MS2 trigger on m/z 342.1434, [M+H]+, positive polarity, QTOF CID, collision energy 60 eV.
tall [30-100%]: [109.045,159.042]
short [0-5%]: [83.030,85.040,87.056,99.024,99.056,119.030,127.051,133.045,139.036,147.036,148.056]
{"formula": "C16H18F3N3O2", "smiles": "O=C(CN(Cc1ccccc1C(F)(F)F)C1CC1)N1CCNC1=O"}
